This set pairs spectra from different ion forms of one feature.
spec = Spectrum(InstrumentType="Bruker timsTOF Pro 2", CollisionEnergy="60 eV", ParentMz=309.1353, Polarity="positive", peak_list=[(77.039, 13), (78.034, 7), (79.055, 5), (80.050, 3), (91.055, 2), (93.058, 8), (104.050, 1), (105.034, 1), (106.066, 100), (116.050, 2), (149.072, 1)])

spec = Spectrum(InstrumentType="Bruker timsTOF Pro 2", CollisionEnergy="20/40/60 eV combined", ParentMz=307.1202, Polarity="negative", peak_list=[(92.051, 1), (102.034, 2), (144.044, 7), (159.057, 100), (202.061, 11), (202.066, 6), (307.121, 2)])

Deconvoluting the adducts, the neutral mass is 308.1280 from 309.1353 as [M+H]+, 308.1275 from 307.1202 as [M-H]-.
FORMULA: C17H16N4O2
FRAGMENTS: from the [M+H]+ precursor, 106.066 C7H8N+, 93.058 C6H7N+, 79.055 C6H7+, 78.034 C5H4N+, 77.039 C6H5+
SMILES: O=C(NCCc1ccncc1)Nc1cc(-c2ccccc2)on1
NAME: 3-(5-phenyl-1,2-oxazol-3-yl)-1-[2-(pyridin-4-yl)ethyl]urea
